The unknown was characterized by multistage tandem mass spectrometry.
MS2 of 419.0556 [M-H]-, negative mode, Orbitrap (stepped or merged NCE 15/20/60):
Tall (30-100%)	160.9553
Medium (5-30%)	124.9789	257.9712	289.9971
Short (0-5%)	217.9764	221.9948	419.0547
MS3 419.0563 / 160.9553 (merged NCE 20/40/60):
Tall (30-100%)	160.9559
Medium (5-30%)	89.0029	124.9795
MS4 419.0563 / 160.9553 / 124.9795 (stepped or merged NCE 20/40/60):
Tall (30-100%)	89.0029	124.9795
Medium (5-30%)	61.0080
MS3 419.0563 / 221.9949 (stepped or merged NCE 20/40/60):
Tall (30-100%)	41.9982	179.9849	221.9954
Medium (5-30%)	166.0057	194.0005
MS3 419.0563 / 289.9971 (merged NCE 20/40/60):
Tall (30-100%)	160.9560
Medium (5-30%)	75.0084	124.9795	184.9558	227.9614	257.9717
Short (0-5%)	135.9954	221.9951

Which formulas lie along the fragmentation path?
C20H17Cl2N2O4-, minus C10H12ClNO gives C10H5ClNO3-
C20H17Cl2N2O4-, minus C9H7N gives C11H10Cl2NO4-
Question: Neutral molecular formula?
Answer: C20H18Cl2N2O4
Question: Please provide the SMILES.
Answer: COC(=O)C(Cc1c[nH]c2ccccc12)NC(=O)COc1ccc(Cl)cc1Cl
